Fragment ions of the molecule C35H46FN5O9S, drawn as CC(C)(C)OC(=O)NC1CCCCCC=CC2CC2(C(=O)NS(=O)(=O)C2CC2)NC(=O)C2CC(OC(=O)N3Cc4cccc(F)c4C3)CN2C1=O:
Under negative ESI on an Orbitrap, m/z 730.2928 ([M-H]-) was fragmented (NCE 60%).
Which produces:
120.012: I = 100
79.981: I = 37
134.040: I = 18
61.970: I = 10
63.962: I = 5
78.973: I = 5
